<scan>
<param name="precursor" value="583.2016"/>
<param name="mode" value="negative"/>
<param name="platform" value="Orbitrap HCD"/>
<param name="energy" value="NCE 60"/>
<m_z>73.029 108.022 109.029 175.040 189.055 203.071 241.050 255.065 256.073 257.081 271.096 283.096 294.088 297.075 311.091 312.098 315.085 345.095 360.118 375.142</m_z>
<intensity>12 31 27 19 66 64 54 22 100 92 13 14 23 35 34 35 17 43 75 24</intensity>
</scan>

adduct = [M+HCOO]-
formula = C26H34O12
name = (+)-Cycloolivil glucoside
smiles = COc1cc2c(cc1O)C(c1ccc(OC3OC(CO)C(O)C(O)C3O)c(OC)c1)C(CO)C(O)(CO)C2
